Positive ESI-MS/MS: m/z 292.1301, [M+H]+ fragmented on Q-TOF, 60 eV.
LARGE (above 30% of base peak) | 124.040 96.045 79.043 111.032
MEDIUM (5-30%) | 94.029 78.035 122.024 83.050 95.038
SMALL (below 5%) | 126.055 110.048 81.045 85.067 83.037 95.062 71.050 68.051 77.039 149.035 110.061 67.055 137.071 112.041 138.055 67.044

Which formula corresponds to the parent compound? C14H17N3O4. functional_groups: methoxy; pyridine. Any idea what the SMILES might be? COc1ncccc1OCc1nnc(C2CCCOC2)o1. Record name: 2-methoxy-3-{[5-(oxan-3-yl)-1,3,4-oxadiazol-2-yl]methoxy}pyridine.
